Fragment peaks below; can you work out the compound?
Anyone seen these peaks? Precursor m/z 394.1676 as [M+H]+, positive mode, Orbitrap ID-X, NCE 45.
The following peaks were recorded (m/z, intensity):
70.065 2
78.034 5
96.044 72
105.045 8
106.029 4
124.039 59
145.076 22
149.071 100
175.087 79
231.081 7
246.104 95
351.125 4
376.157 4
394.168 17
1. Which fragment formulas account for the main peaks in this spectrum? 246.104 C13H13FN3O+; 175.087 C10H11N2O+; 149.071 C8H9N2O+
2. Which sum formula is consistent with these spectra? C21H20FN5O2
3. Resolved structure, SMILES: Fc1c(-c2ccc(OC)cc2)ncnc1N1CCN(C(=O)c2ccccn2)CC1
